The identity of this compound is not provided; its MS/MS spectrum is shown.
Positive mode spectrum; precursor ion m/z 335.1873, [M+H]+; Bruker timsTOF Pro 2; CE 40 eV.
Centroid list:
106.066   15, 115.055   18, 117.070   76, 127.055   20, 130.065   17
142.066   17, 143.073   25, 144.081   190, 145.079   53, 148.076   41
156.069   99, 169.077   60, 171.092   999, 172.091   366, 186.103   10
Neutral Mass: 334.1794
Precursor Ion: C20H23N4O+
Fragments: 171.092 C11H11N2+; 156.069 C10H8N2+; 117.070 C9H9+
Formula: C20H22N4O
Rdbe: 12
Groups: amide, secondary amine, benzene ring, imidazole
Smiles: c1(C(C)NCc2cccc(NC(C)=O)c2)ccc(-n2ccnc2)cc1
